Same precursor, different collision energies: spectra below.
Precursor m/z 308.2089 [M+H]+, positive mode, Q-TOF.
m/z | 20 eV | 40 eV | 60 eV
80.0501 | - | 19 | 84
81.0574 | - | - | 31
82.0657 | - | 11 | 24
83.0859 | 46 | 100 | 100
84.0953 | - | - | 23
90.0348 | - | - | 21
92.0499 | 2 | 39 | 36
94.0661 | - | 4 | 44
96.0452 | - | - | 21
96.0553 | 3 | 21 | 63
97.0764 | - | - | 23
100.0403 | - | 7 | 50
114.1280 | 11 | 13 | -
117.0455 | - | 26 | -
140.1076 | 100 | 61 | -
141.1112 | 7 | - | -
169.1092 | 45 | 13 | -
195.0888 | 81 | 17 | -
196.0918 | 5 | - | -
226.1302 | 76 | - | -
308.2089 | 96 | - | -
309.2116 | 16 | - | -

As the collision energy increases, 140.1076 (C8H14NO+) gives way to 83.0859 (C6H11+) as the dominant ion.
1. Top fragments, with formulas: 226.1302 C9H16N5O2+, 195.0888 C8H11N4O2+, 169.1092 C7H13N4O+, 140.1076 C8H14NO+, 114.1280 C7H16N+, 100.0403 C4H6NO2+, 97.0764 C5H9N2+, 96.0553 C4H6N3+
2. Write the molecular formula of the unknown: C15H25N5O2
3. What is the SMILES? C1C(c2c[nH]nn2)C(OC)CN1C(=O)N(C)C1CCCCC1
